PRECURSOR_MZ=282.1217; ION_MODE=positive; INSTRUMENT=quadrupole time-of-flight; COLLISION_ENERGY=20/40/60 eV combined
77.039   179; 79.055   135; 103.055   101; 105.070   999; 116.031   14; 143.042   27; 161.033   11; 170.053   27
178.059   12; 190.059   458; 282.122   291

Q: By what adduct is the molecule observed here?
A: [M+H]+
Q: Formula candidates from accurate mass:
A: C14H14F3N3 (+1.6 ppm), C11H15F4N3O (-2.5 ppm), C7H17FN7O2P (-7.5 ppm); 20 CHNOPSFCl formulas within 10 ppm
Q: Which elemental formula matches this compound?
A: C14H14F3N3
Q: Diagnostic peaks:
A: 77.039 = phenyl
Q: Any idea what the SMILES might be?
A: Cc1cc(C(F)(F)F)nc(NCc2ccccc2C)n1
